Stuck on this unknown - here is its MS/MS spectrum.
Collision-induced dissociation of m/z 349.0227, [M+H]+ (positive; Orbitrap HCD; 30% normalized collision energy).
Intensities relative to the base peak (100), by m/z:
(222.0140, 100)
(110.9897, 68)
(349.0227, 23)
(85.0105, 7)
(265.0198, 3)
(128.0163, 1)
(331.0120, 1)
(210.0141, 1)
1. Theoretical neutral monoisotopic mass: 348.0158
2. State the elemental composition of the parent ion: C16H14ClN2OS2+
3. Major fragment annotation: 265.0198 C12H10ClN2OS+, 222.0140 C11H9ClNS+, 110.9897 C5H3OS+, 85.0105 C4H5S+
4. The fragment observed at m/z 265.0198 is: C12H10ClN2OS+
5. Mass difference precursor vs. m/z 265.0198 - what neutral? C4H4S
6. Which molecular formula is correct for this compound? C16H13ClN2OS2
7. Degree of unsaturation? 11
8. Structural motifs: amide, benzene ring, thiophene, thiazole, aryl chloride
9. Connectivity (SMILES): O=C(NCCc1csc(-c2ccc(Cl)cc2)n1)c1cccs1
